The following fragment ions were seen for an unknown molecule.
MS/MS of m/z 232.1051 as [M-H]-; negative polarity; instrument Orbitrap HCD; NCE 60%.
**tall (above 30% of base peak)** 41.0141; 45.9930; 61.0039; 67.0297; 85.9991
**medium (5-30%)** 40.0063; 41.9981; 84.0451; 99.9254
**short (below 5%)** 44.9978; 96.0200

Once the [M-H]- adduct is accounted for, M = 232.1051 + 1.0073 = 233.1124 Da.
Candidate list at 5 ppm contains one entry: C7H15N5O4 (-0.1 ppm, RDBE 3).
What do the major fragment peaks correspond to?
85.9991 CN3O2-, loss of C6H14N2O2
67.0297 C3H3N2-, loss of C4H11N3O4
61.0039 HN2O2-, loss of C7H13N3O2
45.9930 NO2-, loss of C7H14N4O2
41.9981 CNO-, loss of C6H14N4O3
41.0141 CHN2-, loss of C6H13N3O4
40.0063 CN2-, loss of C6H14N3O4
Bond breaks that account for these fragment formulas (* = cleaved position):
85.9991 *N=C(*)N[N+](=O)[O-]
67.0297 *CCN=C(*)N
61.0039 *N[N+](=O)[O-]
Chemical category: Organic acids and derivatives > Carboxylic acids and derivatives > Amino acids, peptides, and analogues
Structure: COC(=O)C(N)CCCN=C(N)N[N+](=O)[O-] (C7H15N5O4).
